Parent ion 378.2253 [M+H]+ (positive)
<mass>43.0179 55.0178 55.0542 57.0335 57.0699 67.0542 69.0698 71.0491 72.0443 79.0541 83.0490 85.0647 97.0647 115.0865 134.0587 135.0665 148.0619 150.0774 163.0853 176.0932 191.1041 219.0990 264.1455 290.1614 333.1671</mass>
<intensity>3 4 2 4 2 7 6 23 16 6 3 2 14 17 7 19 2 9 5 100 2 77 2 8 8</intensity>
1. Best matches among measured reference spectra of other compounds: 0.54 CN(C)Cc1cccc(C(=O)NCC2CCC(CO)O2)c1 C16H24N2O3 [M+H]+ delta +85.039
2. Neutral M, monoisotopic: 377.2175
3. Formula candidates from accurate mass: C17H27N7O3 (+1.3 ppm), C14H28FN7O4 (-1.7 ppm), C15H29F2N7S (+1.9 ppm), C22H32FNOS (-2.2 ppm), C14H31ClF3N5O (+2.9 ppm); 18 CHNOPSFCl formulas within 5 ppm
4. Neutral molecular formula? C17H27N7O3
5. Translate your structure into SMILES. CN(C)C(=O)NCCN(C)c1ncnc2c1ncn2CC(O)C1CCCO1
6. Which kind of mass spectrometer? Orbitrap ID-X
7. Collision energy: NCE 60%
